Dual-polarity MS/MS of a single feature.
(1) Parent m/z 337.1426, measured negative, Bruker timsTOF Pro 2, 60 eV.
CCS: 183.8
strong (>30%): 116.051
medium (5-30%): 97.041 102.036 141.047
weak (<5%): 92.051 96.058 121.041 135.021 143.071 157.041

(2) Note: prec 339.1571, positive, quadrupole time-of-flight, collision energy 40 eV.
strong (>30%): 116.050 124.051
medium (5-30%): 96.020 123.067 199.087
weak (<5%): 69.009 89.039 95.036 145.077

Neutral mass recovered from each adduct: 338.1499 from 337.1426 as [M-H]-; 338.1498 from 339.1571 as [M+H]+.
Candidate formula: C17H18N6O2. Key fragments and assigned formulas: from the [M-H]- precursor, 141.047 C9H5N2-; 116.051 C8H6N-; 102.036 C7H4N-; 97.041 C4H5N2O-. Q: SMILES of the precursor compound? CCn1ncc(C(=O)NC2CCN(Cc3ccc(C#N)cc3)C2=O)n1.
